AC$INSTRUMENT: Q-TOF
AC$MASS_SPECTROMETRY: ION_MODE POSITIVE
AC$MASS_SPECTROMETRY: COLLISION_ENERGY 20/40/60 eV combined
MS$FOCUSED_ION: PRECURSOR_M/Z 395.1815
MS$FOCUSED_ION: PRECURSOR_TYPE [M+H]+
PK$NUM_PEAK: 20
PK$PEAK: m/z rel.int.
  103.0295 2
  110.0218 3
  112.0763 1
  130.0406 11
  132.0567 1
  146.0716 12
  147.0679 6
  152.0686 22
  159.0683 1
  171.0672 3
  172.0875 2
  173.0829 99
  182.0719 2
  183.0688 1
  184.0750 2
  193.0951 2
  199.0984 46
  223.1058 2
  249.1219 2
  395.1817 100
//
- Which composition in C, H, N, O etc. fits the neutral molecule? C18H21F3N6O
- Substance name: 3-(4-{pyrido[2,3-b]pyrazin-6-yl}piperazin-1-yl)-1-(2,2,2-trifluoroethyl)piperidin-2-one
- SMILES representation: N1(c2ccc3nccnc3n2)CCN(C2CCCN(CC(F)(F)F)C2=O)CC1
